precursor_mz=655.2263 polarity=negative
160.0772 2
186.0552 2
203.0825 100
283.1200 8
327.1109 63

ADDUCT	[2M-H]-
FORMULA	C16H16N4O4
PRECURSOR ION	C32H31N8O8-
GROUPS	carboxylic acid; amide; lactam; benzene ring; pyrazole
SMILES	c1cn(CC(=O)O)nc1NC(=O)C1CC(=O)N(C)c2ccccc21
INSTRUMENT	Bruker timsTOF Pro 2
COLLISION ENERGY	40 eV
CCS	245.1
